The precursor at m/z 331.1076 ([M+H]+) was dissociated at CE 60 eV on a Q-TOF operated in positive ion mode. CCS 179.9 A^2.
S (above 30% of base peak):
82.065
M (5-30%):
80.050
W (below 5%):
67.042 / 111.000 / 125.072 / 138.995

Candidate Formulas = C15H15ClN6O (+2.2 ppm), C13H25ClFO2PS (+5.4 ppm), C18H13F3N2O (+7.0 ppm); 78 CHNOPSFCl formulas within 10 ppm
Formula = C15H15ClN6O
Groups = tertiary amine, benzene ring, pyrrolidine, aryl chloride
Smiles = Clc1ccccc1-c1nnc(CN2CCC(n3cncn3)C2)o1
